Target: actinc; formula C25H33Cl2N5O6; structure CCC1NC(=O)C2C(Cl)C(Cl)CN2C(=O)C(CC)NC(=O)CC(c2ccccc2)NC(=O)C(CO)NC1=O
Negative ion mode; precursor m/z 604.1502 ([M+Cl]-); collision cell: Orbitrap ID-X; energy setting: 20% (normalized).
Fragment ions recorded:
568.1748;52 = C25H32Cl2N5O6-|532.1952;100 = C25H31ClN5O6-|496.2199;90 = C25H30N5O6-|281.1244;59
